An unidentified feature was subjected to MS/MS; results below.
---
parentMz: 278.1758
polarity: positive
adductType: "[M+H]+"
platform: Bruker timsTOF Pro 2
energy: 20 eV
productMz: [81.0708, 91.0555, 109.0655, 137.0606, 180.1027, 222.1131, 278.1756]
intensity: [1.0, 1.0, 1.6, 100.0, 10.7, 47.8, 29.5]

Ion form [M+H]+; neutral M computed as 278.1758 - 1.0073 = 277.1685.
Within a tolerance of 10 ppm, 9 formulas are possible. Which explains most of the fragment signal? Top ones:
C9H23N7OS +0.2 ppm, 99%
C16H23NO3 +2.6 ppm, 100%
C11H24ClN5O +5.7 ppm, 98%
C10H24N5O2P +6.4 ppm, 31%
C9H20FN7O2 +8.2 ppm, 38%
C16H23NO3 explains the most fragment signal, so it is taken as the formula (+2.6 ppm, 6 rings plus double bonds).
Proposed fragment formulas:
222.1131 C12H16NO3+, loss of C4H8
180.1027 C10H14NO2+, loss of C6H10O
137.0606 C8H9O2+, loss of C8H15NO
Which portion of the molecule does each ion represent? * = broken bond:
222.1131 *C1COCCN1C(=O)c1occc1C(C)C
180.1027 *CCN(*)C(=O)c1occc1C(C)C
137.0606 *C(=O)c1occc1C(C)C
Formula C16H23NO3 - structure CC(C)c1ccoc1C(=O)N1CCOCC1CC1CC1.
